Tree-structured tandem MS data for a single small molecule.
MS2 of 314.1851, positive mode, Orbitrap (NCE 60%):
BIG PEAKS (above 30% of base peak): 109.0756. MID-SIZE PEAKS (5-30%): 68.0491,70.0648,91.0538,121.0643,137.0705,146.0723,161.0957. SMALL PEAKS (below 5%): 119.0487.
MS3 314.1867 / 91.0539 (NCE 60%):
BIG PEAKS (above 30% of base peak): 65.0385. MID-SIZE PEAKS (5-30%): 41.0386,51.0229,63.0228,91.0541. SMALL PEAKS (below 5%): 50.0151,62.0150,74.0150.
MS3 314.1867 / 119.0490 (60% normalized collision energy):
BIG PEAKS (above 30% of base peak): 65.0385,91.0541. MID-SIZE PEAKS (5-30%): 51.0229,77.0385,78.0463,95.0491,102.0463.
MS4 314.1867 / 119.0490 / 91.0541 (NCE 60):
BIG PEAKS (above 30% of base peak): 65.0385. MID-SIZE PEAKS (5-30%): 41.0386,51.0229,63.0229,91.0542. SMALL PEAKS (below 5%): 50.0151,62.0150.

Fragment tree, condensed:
C18H24N3O2+, minus C11H17N3O2 gives C7H7+
C18H24N3O2+, minus C10H17N3O gives C8H7O+, minus CO gives C7H7+
- What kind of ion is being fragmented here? [M+H]+
- Assigned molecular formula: C18H23N3O2
- Inferred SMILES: COc1ccc(C2CCCN2C(=O)Cc2c(C)n[nH]c2C)cc1
